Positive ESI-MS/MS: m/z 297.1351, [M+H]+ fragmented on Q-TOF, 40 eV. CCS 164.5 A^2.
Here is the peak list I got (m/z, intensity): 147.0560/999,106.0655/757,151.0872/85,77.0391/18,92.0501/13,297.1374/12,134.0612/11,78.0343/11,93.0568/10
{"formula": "C16H16N4O2", "groups": "amide, benzene ring, pyridine, imidazole", "name": "N-[(2-oxo-2,3-dihydro-1H-1,3-benzodiazol-5-yl)methyl]-3-(pyridin-4-yl)propanamide", "smiles": "O=C(CCc1ccncc1)NCc1ccc2[nH]c(=O)[nH]c2c1"}
